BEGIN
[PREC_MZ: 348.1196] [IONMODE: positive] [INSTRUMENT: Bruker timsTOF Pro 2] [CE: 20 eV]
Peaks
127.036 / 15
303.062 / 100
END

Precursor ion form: [M+H]+
Formulas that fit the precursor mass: C14H19F2N3O3S (+2.3 ppm), C13H24ClF2NO3S (-3.0 ppm), C14H19F6NS (-5.5 ppm), C16H26ClNOS2 (-6.1 ppm); 78 CHNOPSFCl formulas within 10 ppm
Deduce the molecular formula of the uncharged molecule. C14H19F2N3O3S
Parent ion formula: C14H20F2N3O3S+
Name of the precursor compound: 1-[(2,4-difluorophenyl)methyl]-3-[(dimethylsulfamoyl)amino]piperidin-2-one
Structure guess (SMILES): CN(C)S(=O)(=O)NC1CCCN(Cc2ccc(F)cc2F)C1=O
